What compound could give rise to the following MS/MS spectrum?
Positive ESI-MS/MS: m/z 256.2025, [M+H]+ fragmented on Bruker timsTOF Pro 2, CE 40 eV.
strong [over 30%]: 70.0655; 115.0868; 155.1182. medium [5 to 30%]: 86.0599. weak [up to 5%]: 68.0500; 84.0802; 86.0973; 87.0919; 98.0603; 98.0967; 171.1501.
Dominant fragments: 155.1182 C8H15N2O+, 115.0868 C5H11N2O+, 70.0655 C4H8N+
Which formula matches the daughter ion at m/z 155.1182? C8H15N2O+
What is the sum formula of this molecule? C13H25N3O2
What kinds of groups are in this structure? amide, tertiary amine
2D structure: CCN(CC(=O)NC1CC1)CC(=O)NC(C)(C)C
